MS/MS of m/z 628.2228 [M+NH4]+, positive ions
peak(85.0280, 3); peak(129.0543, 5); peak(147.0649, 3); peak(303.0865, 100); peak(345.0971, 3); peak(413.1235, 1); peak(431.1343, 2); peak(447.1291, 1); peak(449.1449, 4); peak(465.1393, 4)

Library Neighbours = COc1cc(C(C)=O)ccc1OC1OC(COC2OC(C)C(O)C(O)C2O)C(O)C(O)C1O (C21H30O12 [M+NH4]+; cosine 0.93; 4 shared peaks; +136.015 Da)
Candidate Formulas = C20H38N2O17S (-0.2 ppm), C28H34O15 (-1.3 ppm), C26H34ClF3N2O9 (-2.5 ppm), C25H35Cl2F3N6O2S (+3.0 ppm); 448 CHNOPSFCl formulas within 5 ppm
Formula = C28H34O15
Fragments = 449.1449 C22H25O10+; 303.0865 C16H15O6+; 129.0543 C6H9O3+
Rdbe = 12
Class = Flavonoid glycosides
Groups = ketone, phenol, alcohol, methoxy, glycoside, benzene ring
Name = Neohesperidin
Smiles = OC1C(OC2C(Oc3cc(O)c4c(c3)OC(c3ccc(OC)c(O)c3)CC4=O)OC(CO)C(O)C2O)OC(C)C(O)C1O
Reported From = Citrus reticulata, Citrus deliciosa, among others
Instrument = Orbitrap ID-X
Collision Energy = NCE 15%
